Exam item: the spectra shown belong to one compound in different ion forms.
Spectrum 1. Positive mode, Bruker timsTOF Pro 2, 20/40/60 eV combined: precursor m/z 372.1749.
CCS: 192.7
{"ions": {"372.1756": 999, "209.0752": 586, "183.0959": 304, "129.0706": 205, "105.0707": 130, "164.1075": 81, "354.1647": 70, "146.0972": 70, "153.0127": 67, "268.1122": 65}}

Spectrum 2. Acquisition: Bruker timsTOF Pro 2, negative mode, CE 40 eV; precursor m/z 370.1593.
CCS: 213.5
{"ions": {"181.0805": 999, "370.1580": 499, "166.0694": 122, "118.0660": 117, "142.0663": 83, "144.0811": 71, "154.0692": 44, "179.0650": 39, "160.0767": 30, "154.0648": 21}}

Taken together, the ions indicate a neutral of 371.1676 from 372.1749 as [M+H]+, 371.1666 from 370.1593 as [M-H]-.
What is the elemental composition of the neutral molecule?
C20H25N3O2S
Propose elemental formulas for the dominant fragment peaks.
from the [M-H]- precursor, 181.0805 C9H13N2S-, 166.0694 C9H12NS-, 144.0811 C10H10N-, 142.0663 C10H8N-, 118.0660 C8H8N-
Q: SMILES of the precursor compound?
CC1(C)CCc2nc(NC(=O)N3CC(O)CC3c3ccccc3)sc2C1
Library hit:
N-(6,6-dimethyl-4,5,6,7-tetrahydro-1,3-benzothiazol-2-yl)-4-hydroxy-2-phenylpyrrolidine-1-carboxamide
